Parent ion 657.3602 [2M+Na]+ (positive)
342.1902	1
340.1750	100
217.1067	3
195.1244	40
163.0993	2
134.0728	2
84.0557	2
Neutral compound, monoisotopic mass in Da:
317.1852
Elemental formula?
C16H23N5O2
Interpreted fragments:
340.1750 C16H23N5NaO2+, 217.1067 C9H14N4NaO+, 195.1244 C9H15N4O+
Groups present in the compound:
methoxy, tertiary amine, pyrrolidine
Any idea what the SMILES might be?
COC1CC(c2nc(C)n[nH]2)N(Cc2noc3c2CCCC3)C1
Instrument:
Bruker timsTOF Pro 2
Collision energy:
20/40/60 eV combined
Collision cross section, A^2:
252.4
